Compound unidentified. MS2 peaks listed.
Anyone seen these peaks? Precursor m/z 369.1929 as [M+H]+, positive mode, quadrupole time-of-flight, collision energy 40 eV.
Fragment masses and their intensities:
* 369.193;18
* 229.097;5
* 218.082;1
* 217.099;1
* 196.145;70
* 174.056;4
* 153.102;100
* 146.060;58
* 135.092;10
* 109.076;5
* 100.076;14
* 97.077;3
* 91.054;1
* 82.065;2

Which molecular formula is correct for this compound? C20H24N4O3
Which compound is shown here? 6-(2-{2-[(3,5-dimethyl-1H-pyrazol-1-yl)methyl]morpholin-4-yl}-2-oxoethyl)-2,3-dihydro-1H-indol-2-one
What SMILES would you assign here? Cc1cc(C)n(CC2CN(C(=O)Cc3ccc4c(c3)NC(=O)C4)CCO2)n1
